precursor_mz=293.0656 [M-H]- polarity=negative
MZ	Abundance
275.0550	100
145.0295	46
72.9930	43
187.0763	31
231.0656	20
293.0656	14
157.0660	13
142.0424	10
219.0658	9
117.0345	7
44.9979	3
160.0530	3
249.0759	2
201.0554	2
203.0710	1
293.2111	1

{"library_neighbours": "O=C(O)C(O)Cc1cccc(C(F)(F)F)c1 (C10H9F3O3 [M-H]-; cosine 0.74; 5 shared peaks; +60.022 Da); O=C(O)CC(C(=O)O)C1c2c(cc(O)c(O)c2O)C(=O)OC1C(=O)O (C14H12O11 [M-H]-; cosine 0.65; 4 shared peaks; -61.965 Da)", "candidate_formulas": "C8H15N4O6P (-0.2 ppm), C15H15FO3S (+1.0 ppm), C12H20Cl2N2S (+1.5 ppm), C14H14O7 (-3.7 ppm), C18H14O2S (+4.8 ppm); 24 CHNOPSFCl formulas within 5 ppm", "formula": "C14H14O7", "precursor_ion": "C14H13O7-", "fragments": "275.0550 C14H11O6-, 145.0295 C9H5O2-, 72.9930 C2HO3-", "neutral_losses": "H2O (water) to 275.0550", "smiles": "c12c(OC)cc(OC)cc1cc(CC(O)C(=O)O)oc2=O", "name": "3-(6,8-Dimethoxy-1-oxoisochromen-3-yl)-2-hydroxypropanoic acid", "instrument": "Orbitrap ID-X", "collision_energy": "stepped or merged NCE 15/20/60"}
